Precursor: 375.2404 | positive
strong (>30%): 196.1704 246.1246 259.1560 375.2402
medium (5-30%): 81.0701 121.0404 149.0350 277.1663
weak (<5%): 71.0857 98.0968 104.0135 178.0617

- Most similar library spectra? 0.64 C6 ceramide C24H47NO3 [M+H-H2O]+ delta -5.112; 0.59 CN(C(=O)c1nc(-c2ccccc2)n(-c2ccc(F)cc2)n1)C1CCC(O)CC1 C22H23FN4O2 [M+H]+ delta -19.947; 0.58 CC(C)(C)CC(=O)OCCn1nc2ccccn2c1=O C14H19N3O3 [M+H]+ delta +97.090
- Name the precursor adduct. [M+H]+
- Exact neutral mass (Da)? 374.2318
- Which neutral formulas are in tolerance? C12H32ClFN8O2 (+2.8 ppm), C11H32FN8O3P (+3.3 ppm), C20H30N4O3 (+3.6 ppm), C17H32ClFN6 (-8.0 ppm); 30 CHNOPSFCl formulas within 10 ppm
- Neutral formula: C20H30N4O3
- Key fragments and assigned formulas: 277.1663 C14H21N4O2+; 259.1560 C14H19N4O+; 246.1246 C13H16N3O2+; 196.1704 C12H22NO+; 121.0404 C6H5N2O+
- Elucidated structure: CC(C)C(C)C(=O)N1CCCCC1CN(C)C(=O)c1cccc(C(N)=O)n1
- Which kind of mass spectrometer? Bruker timsTOF Pro 2
- Energy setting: 20/40/60 eV combined
- CCS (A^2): 184.9
